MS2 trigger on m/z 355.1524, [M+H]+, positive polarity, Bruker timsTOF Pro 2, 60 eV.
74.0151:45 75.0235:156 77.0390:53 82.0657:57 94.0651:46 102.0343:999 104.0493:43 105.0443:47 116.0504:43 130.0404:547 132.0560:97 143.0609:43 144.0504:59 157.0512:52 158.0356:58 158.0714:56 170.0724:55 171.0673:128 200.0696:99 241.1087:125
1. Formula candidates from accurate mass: C11H23ClF4N4O2 (+1.6 ppm), C17H18N6O3 (+3.1 ppm), C18H23FO6 (-7.7 ppm); 72 CHNOPSFCl formulas within 10 ppm
2. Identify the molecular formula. C17H18N6O3
3. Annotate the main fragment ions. 241.1087 C13H13N4O+; 171.0673 C9H7N4+; 158.0356 C8H4N3O+; 157.0512 C8H5N4+; 132.0560 C7H6N3+; 130.0404 C7H4N3+; 82.0657 C5H8N+; 77.0390 C6H5+
4. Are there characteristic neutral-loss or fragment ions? 77.0390 = phenyl
5. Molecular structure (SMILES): CN(C(=O)c1nnc2ccccc2n1)C1COCC1Oc1cnn(C)c1
6. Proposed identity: N-methyl-N-[(3S,4S)-4-[(1-methyl-1H-pyrazol-4-yl)oxy]oxolan-3-yl]-1,2,4-benzotriazine-3-carboxamide
